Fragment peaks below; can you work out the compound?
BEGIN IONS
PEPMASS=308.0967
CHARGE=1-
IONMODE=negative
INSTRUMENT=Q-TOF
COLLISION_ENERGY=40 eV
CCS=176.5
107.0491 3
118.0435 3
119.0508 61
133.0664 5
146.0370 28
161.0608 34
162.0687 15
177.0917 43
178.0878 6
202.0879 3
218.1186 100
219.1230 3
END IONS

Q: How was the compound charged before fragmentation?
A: [M-H]-
Q: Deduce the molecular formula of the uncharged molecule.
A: C15H19NO4S
Q: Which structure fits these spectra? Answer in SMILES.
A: c1cc(OC)ccc1CCC(=O)NC1(C(=O)O)CCSC1
Q: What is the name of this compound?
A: 3-[3-(4-methoxyphenyl)propanamido]thiolane-3-carboxylic acid
